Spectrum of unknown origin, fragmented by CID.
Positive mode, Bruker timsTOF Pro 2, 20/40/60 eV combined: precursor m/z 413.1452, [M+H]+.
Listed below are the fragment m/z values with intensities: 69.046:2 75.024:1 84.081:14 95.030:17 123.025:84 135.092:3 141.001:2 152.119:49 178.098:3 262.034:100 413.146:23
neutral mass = 412.1369
fragments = 262.034 C13H9FNO2S+; 123.025 C7H4FO+; 95.030 C6H4F+
formula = C21H21FN4O2S
rdbe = 13
smiles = Cc1cc(NC(=O)c2cccc(F)c2)sc1C(=O)N1CCCCC1c1ncc[nH]1
name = 3-fluoro-N-{5-[2-(1H-imidazol-2-yl)piperidine-1-carbonyl]-4-methylthiophen-2-yl}benzamide
